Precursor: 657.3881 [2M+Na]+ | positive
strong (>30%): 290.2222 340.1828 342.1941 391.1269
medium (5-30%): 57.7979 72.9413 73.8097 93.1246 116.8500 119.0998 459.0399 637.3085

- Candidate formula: C19H27NO3
- SMILES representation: CC(C)(CCC(=O)O)C(=O)N1CCC(Cc2ccccc2)CC1
- Assigned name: 5-(4-benzylpiperidin-1-yl)-4,4-dimethyl-5-oxopentanoic acid
- Instrument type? Bruker timsTOF Pro 2
- Energy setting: stepped 20/40/60 eV
- Collision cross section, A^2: 251.0
